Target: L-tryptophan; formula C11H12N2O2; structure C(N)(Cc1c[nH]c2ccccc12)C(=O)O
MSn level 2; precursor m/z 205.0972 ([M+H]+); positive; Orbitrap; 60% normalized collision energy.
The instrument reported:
91.054|41
115.054|40 C9H7+
116.062|4
117.057|25 C8H7N+
117.069|6
118.065|100 C8H8N+
130.065|14 C9H8N+
132.080|11 C9H10N+
142.065|12 C10H8N+
143.073|32 C10H9N+
144.081|7 C10H10N+
146.060|6
